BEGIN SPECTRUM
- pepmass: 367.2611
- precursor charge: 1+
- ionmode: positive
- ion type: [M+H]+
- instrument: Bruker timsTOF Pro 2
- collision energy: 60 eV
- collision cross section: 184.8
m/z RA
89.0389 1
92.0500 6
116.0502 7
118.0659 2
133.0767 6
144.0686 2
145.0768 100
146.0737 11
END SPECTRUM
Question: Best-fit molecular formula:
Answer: C21H30N6
Question: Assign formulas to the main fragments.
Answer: 145.0768 C9H9N2+; 133.0767 C8H9N2+; 116.0502 C8H6N+; 92.0500 C6H6N+
Question: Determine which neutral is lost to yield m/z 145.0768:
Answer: C12H22N4
Question: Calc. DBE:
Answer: 10
Question: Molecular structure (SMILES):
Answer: Cc1ccn2c(CN(C)CC3CCCN(C)C3c3cnn(C)c3)cnc2c1
